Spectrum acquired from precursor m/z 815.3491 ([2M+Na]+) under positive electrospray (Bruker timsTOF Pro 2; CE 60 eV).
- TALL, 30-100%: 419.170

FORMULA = C21H24N4O4
RDBE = 12
